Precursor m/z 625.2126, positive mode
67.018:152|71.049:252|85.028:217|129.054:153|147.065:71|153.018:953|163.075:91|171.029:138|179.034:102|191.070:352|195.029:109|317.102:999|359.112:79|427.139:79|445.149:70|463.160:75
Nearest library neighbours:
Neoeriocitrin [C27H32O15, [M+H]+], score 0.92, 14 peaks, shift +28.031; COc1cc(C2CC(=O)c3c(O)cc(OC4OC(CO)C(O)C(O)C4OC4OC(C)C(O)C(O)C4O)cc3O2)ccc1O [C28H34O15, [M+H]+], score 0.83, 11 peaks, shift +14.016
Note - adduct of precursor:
[M+H]+
Mass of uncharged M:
624.2054
Which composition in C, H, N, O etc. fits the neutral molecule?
C29H36O15
Ion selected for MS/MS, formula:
C29H37O15+
Which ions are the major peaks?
317.102 C17H17O6+, 191.070 C11H11O3+, 153.018 C7H5O4+
What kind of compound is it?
Phenylpropanoids and polyketides / Flavonoids
Structure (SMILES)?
COc1ccc(C2CC(=O)c3c(O)cc(OC4OC(COC5OC(C)C(O)C(O)C5O)C(O)C(O)C4O)cc3O2)cc1OC
Name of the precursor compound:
Methyl hesperidin
Instrument:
Orbitrap ID-X, MSn scans merged into one pseudo-MS2
CE:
merged NCE 15/20/40/60
